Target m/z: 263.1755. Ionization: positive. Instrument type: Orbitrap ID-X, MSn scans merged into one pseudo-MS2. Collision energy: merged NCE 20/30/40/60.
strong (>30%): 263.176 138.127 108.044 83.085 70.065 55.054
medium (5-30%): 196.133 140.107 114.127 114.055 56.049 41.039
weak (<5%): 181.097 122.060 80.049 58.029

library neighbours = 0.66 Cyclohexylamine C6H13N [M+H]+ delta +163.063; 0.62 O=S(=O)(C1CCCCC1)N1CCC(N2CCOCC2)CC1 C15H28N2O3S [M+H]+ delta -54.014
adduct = [M+H]+
neutral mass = 262.1681
candidate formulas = C15H22N2O2 (+0.4 ppm), C8H22N8S (-2.3 ppm), C10H23ClN6 (+3.6 ppm), C12H23FN2O3 (-4.0 ppm)
formula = C15H22N2O2
smiles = CN(CC1CCCC1)C(=O)Cc1cc(C2CC2)no1
